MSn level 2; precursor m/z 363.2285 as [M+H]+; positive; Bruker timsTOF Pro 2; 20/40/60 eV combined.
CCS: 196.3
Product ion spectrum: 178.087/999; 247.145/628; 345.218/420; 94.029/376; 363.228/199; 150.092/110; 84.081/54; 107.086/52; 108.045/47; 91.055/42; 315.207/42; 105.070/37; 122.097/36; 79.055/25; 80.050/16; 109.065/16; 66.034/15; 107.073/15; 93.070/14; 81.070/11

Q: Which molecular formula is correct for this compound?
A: C20H30N2O4
Q: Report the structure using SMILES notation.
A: CC(C)Cc1cc(C(=O)N2CCCC2C2COCCC2(C)O)cc(O)n1
